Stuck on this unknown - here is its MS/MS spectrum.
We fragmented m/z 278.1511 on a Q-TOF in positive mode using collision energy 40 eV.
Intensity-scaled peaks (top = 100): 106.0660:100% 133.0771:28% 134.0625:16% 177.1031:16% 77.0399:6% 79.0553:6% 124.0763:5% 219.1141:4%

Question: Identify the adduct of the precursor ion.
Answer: [M+H]+
Question: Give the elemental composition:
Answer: C14H19N3O3
Question: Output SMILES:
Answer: Cc1cnc(C(=O)N2CCOCC2CC(N)=O)c(C)c1
Question: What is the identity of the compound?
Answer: 2-[4-(3,5-dimethylpyridine-2-carbonyl)morpholin-3-yl]acetamide
